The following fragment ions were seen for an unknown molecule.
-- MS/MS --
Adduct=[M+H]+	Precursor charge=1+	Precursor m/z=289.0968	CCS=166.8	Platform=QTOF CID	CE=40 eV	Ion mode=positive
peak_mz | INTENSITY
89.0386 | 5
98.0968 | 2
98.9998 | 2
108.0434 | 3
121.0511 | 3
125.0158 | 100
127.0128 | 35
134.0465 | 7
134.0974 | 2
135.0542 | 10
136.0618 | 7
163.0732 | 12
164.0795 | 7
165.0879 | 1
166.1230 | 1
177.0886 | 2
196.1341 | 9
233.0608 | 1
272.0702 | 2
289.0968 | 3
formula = C13H13ClN6
smiles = CN(Cc1ccc(Cl)cc1)c1nc(N)nc2nc[nH]c12
name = N6-[(4-chlorophenyl)methyl]-N6-methyl-7H-purine-2,6-diamine
